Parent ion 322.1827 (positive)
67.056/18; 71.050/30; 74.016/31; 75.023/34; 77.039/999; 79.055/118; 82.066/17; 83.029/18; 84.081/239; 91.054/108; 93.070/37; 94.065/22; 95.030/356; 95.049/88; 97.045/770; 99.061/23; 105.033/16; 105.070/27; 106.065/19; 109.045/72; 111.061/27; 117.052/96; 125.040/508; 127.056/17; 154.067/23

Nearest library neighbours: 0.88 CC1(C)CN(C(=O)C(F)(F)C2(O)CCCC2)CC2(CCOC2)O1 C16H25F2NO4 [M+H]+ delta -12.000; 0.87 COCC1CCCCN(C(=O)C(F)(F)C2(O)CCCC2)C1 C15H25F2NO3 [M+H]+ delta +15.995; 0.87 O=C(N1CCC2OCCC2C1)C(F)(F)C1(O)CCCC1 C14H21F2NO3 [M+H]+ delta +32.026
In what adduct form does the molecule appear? [M+H]+
Mass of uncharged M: 321.1752
Which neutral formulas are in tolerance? C15H25F2NO4 (+0.8 ppm), C10H23N7O5 (-2.0 ppm), C18H27NO2S (-2.6 ppm), C15H29Cl2N3 (+4.9 ppm), C12H25FN5O2P (+7.6 ppm); 21 CHNOPSFCl formulas within 10 ppm
Assigned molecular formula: C15H25F2NO4
Main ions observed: 125.040 C7H6FO+, 117.052 C6H7F2+, 97.045 C6H6F+, 95.049 C6H7O+, 95.030 C6H4F+, 93.070 C7H9+, 84.081 C5H10N+
Enter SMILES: COCC1CN(C(=O)C(F)(F)C2(O)CCCC2)CC(C)(C)O1
Instrument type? Bruker timsTOF Pro 2
Energy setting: 60 eV
Collision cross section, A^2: 171.2
